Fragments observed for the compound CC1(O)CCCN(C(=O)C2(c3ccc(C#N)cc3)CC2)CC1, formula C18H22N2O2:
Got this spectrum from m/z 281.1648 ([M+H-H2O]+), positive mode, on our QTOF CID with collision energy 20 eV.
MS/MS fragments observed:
95.0865:12 110.0970:14 138.0912:2 142.0662:100 170.0611:62 199.0870:3 253.1706:9 281.1656:40
CCS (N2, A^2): 169.0
